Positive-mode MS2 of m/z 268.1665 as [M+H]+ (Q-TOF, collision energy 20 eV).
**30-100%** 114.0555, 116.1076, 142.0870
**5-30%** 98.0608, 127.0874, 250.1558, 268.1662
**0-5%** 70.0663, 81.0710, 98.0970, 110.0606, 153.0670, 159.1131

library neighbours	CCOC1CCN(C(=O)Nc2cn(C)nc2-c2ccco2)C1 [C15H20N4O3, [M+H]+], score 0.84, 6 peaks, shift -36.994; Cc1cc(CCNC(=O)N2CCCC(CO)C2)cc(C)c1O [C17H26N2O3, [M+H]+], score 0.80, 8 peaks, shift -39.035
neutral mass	267.1583
formula	C13H21N3O3
fragments	250.1558 C13H20N3O2+, 142.0870 C7H12NO2+, 127.0874 C6H11N2O+, 116.1076 C6H14NO+, 114.0555 C5H8NO2+, 98.0608 C5H8NO+, 70.0663 C4H8N+
diagnostic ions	70.0663 = pyrrolinium (proline/pyrrolidine immonium)
smiles	Cc1cc(CCNC(=O)N2CCCC2CCO)on1
